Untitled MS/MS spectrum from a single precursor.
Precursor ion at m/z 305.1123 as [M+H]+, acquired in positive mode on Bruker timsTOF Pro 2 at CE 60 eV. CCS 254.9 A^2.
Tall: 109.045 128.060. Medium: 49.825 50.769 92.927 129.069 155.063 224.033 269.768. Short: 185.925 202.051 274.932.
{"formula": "C16H17FN2OS", "groups": "amide; benzene ring; thiazole; aryl fluoride", "smiles": "Cc1nc(CC(=O)NC(c2ccc(F)cc2)C2CC2)cs1", "name": "N-[cyclopropyl(4-fluorophenyl)methyl]-2-(2-methyl-1,3-thiazol-4-yl)acetamide"}
